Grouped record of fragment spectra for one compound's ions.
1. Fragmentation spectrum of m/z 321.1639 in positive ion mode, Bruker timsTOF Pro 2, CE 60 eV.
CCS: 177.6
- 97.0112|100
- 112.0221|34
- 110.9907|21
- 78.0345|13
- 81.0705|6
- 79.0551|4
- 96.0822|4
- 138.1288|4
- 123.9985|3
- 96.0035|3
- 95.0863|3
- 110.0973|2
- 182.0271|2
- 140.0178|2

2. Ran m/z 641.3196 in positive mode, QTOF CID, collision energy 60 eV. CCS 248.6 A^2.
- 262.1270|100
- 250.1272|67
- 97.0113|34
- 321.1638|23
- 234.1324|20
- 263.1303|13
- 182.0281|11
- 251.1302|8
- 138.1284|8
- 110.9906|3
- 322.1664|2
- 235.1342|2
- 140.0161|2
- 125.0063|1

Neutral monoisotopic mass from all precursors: 320.1566 from 321.1639 as [M+H]+, 320.1562 from 641.3196 as [2M+H]+.
- Formula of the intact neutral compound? C17H24N2O2S
- Annotate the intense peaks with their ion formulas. from the [M+H]+ precursor, 112.0221 C5H6NS+, 110.9907 C5H3OS+, 97.0112 C5H5S+, 81.0705 C6H9+, 78.0345 C5H4N+
- Resolved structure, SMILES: CC(=O)NCc1ccc(C(=O)N2CCC(C)C3(CCC3)C2)s1
